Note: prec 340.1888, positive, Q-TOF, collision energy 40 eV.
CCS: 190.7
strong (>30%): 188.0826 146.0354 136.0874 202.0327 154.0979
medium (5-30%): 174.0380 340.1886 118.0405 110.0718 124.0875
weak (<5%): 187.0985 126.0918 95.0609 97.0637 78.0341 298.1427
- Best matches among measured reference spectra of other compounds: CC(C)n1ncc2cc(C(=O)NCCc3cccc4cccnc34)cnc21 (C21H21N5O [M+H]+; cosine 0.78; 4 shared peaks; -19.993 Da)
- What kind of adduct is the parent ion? [M+H]+
- What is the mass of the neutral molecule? 339.1808
- Formula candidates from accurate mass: C14H30NO6P (+1.3 ppm), C17H21N7O (+2.3 ppm), C17H29N3S2 (+3.6 ppm); 33 CHNOPSFCl formulas within 10 ppm
- Best-fit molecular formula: C17H21N7O
- Precursor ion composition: C17H22N7O+
- Structure, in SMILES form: Cc1nnc2n1CC(NC(=O)c1cnc3c(cnn3C(C)C)c1)CC2
